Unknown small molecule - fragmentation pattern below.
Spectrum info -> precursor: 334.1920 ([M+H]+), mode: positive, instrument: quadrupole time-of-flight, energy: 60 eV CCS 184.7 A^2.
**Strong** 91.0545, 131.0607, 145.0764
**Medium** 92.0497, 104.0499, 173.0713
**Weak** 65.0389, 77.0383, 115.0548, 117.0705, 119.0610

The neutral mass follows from [M+H]+ as 334.1920 - 1.0073 = 333.1847 Da.
Q: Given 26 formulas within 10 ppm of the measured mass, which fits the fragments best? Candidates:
C18H24FN3O2 -1.6 ppm, 100%
C21H23N3O +1.8 ppm, 100%
C18H27N3OS -8.3 ppm, 100%
Parsimony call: C21H23N3O (+1.8 ppm, RDBE 12) beats C18H24FN3O2, which covers the fragments equally but needs more heteroatom kinds.
Fragment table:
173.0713 C10H9N2O+, loss of C11H15N
145.0764 C9H9N2+, loss of C12H15NO
131.0607 C8H7N2+, loss of C13H17NO
115.0548 C9H7+, loss of C12H17N3O
104.0499 C7H6N+, loss of C14H18N2O
92.0497 C6H6N+, loss of C15H18N2O
91.0545 C7H7+, loss of C14H17N3O
Candidate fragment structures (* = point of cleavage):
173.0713 *C(=O)CCc1nc2ccccc2[nH]1
145.0764 *CCc1nc2ccccc2[nH]1
131.0607 *Cc1nc2ccccc2[nH]1
Assigned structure O=C(CCc1nc2ccccc2[nH]1)NCC1(c2ccccc2)CCC1; molecular formula C21H23N3O.
